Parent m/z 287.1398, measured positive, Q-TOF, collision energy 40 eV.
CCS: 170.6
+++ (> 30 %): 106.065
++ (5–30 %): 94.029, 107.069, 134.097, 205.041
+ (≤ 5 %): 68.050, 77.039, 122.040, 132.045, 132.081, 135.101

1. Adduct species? [M+H]+
2. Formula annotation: C16H18N2O3
3. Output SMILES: COC(=O)C(C)Cc1ccc(NC(=O)c2ccc[nH]2)cc1
